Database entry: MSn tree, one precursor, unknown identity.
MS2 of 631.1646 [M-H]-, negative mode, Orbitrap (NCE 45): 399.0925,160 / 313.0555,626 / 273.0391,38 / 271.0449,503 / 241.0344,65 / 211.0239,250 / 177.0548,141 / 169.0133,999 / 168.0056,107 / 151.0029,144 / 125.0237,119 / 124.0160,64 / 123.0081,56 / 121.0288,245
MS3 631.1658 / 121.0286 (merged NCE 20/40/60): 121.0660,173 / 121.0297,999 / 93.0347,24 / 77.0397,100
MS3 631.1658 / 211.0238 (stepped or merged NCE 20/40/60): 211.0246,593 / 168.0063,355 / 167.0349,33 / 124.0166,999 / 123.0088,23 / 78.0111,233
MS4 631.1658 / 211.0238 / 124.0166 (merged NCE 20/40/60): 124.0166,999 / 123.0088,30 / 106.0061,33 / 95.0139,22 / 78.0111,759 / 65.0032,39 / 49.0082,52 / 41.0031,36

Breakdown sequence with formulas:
C30H31O15-, minus C23H26O13 gives C7H5O2-
C30H31O15-, minus C21H24O9 gives C9H7O6-, minus C3H3O3 gives C6H4O3-
Formula: C30H32O15
Class: Lipids and lipid-like molecules / Prenol lipids
Np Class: Terpenoids > Monoterpenoids > Pinane monoterpenoids
Smiles: CC12CC3(O)OC(O1)C1(COC(=O)c4ccccc4)C3CC21OC1OC(COC(=O)c2cc(O)c(O)c(O)c2)C(O)C(O)C1O
Name: galloylpaeoniflorin
Reported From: Paeonia lactiflora, Paeonia suffruticosa, Paeonia veitchii, among others
